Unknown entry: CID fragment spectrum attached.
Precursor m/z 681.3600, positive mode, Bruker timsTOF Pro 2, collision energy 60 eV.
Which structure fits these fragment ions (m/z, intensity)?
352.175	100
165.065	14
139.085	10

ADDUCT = [2M+Na]+
NEUTRAL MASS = 329.1852
PRECURSOR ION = C34H46N10NaO4+
FRAGMENTS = 352.175 C17H23N5NaO2+; 139.085 C5H12N2NaO+
FORMULA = C17H23N5O2
RDBE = 9
GROUPS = amide; urea; benzene ring; pyrazole
NAME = (2S)-N,N-dimethyl-2-[({[3-(1-methyl-1H-pyrazol-4-yl)phenyl]methyl}carbamoyl)amino]propanamide
SMILES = CC(NC(=O)NCc1cccc(-c2cnn(C)c2)c1)C(=O)N(C)C
